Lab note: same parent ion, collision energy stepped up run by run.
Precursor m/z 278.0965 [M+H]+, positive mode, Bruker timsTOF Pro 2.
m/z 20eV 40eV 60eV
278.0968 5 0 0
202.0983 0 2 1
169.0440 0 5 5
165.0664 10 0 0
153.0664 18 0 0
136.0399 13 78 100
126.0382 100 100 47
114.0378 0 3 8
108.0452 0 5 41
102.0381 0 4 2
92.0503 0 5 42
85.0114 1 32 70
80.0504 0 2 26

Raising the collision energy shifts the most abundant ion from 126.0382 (C6H8NS+) to 136.0399 (C7H6NO2+).
formula: C13H15N3O2S
smiles: Cc1nc(C)c(CNC(=O)c2cncc(C)c2O)s1
